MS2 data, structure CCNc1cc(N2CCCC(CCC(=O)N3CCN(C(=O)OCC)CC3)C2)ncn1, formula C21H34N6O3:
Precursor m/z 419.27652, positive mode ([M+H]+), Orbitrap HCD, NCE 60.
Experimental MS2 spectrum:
87.09122 ... 8 "C4H11N2+"
95.08506 ... 4 "C7H11+"
113.07051 ... 10 "C5H9N2O+"
139.09741 ... 6 "C6H11N4+"
151.09740 ... 9 "C7H11N4+"
217.14455 ... 100 "C12H17N4+"
261.17087 ... 50 "C14H21N4O+"
347.25500 ... 12 "C18H31N6O+"
